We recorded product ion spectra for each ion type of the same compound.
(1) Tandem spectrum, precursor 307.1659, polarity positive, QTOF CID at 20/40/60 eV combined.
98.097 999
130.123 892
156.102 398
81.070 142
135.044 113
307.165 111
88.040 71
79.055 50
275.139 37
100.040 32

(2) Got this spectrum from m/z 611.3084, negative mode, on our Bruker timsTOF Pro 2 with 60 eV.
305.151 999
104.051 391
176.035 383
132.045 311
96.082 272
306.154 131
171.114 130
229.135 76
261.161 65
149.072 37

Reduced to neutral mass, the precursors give 306.1586 from 307.1659 as [M+H]+; 306.1578 from 611.3084 as [2M-H]-.
1. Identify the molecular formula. C16H22N2O4
2. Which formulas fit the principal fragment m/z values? from the [2M-H]- precursor, 305.151 C16H21N2O4-; 176.035 C9H6NO3-; 132.045 C8H6NO-; 104.051 C7H6N-; 96.082 C6H10N-
3. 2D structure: COC1CCC(C)N(C(=O)NCc2cccc(C(=O)O)c2)C1
4. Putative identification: 3-{[(5-methoxy-2-methylpiperidine-1-carbonyl)amino]methyl}benzoic acid
